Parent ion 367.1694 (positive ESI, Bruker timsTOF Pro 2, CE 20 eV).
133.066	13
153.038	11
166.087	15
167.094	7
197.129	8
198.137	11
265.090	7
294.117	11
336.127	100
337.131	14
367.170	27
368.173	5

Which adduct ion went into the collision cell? [M+H]+. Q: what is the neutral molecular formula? C18H26N2O4S. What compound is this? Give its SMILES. CNC(=O)CCNC(=O)C1(S(=O)(=O)c2cc(C)ccc2C)CCCC1.
